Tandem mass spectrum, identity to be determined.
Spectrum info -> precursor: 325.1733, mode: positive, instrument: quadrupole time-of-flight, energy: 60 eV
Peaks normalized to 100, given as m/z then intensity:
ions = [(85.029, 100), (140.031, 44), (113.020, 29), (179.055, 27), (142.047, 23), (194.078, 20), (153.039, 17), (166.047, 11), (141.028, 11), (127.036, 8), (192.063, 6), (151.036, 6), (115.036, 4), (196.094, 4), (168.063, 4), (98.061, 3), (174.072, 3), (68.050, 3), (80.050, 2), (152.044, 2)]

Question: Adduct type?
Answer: [M+H]+
Question: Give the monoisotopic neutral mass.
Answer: 324.1649
Question: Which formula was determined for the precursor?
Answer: C17H23F2N2O2+
Question: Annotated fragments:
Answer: 140.031 C7H4F2N+, 113.020 C6H3F2+, 85.029 C4H5O2+
Question: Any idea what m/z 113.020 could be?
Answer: C6H3F2+
Question: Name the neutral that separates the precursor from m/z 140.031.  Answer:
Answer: C10H19NO2
Question: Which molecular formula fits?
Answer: C17H22F2N2O2
Question: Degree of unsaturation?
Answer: 7
Question: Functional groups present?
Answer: amide, aniline nitrogen, benzene ring, pyrrolidine, aryl fluoride
Question: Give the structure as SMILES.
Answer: CCOC1CC1C(=O)NCC1CCN(c2ccc(F)c(F)c2)C1
